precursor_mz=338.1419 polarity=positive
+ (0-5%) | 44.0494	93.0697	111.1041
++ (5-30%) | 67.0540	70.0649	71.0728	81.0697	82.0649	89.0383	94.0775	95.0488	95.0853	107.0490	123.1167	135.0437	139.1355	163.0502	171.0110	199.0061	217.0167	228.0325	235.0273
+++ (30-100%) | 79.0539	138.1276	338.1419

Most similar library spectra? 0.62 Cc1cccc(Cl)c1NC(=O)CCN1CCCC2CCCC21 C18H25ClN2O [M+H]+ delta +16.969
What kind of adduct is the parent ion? [M+H]+
Formula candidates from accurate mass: C17H23NO4S (-0.5 ppm), C12H24ClN5O2S (+2.1 ppm), C10H17F6N5O (+2.7 ppm), C10H20FN7O3S (+4.1 ppm); 25 CHNOPSFCl formulas within 5 ppm
Write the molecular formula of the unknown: C17H23NO4S
What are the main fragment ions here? 138.1276 C9H16N+, 107.0490 C7H7O+, 81.0697 C6H9+, 79.0539 C6H7+, 71.0728 C4H9N+
Structure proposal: O=C(O)Cc1cccc(S(=O)(=O)N2CCC(C3CCCC3)C2)c1
Which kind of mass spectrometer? Orbitrap ID-X
Collision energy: stepped or merged NCE 20/30/60
